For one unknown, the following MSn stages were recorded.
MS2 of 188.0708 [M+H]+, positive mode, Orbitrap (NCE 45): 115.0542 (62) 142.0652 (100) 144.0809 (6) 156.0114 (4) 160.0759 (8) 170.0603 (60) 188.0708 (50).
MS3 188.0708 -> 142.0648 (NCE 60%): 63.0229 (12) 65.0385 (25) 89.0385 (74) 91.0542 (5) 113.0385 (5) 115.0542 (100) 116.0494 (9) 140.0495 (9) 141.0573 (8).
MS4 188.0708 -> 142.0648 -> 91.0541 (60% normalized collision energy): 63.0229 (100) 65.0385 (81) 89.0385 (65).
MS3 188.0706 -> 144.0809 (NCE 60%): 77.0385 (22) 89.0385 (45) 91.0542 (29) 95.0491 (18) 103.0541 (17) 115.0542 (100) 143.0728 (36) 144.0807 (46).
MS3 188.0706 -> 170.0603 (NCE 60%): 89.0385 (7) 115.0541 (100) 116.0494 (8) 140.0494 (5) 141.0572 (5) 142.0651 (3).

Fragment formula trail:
C11H10NO2+ -(CH2O2)-> C10H8N+ -(C3HN)-> C7H7+
C11H10NO2+ -(CO2)-> C10H10N+
C11H10NO2+ -(H2O)-> C11H8NO+
Which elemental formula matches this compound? C11H9NO2. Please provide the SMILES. Cc1ccc2cccc(C(=O)O)c2n1.
